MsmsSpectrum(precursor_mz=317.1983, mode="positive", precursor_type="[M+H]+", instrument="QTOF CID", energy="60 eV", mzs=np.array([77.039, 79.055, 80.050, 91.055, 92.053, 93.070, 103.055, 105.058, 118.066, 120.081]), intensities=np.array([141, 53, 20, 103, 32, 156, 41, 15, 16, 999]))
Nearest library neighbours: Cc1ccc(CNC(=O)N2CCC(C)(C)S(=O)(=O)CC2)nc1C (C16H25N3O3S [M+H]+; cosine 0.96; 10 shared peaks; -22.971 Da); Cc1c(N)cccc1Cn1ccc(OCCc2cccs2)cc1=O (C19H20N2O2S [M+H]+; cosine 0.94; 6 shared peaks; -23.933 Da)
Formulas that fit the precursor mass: C12H27F3N4S (+0.5 ppm), C17H24N4O2 (+3.5 ppm), C11H26F2N4O4 (-3.8 ppm), C12H24F4N4O (+7.6 ppm), C14H25F5N2 (-8.7 ppm); 19 CHNOPSFCl formulas within 10 ppm
Formula: C17H24N4O2
Inferred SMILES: Cc1ccc(CNC(=O)NCC2CC(=O)N(C3CC3)C2)nc1C
